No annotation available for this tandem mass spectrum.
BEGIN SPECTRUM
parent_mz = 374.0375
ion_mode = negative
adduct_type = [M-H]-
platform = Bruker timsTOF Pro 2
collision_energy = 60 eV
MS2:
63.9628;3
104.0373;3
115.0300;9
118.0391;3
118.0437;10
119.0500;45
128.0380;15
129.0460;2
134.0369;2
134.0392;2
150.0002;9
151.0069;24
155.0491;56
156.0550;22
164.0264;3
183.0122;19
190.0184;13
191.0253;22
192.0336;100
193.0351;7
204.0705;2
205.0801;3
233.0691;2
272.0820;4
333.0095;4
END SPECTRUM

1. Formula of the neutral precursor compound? C17H14ClN3O3S
2. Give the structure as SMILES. C1Cc2cc(S(=O)(=O)Nc3ccc(Cl)cc3-n3cccn3)ccc2O1
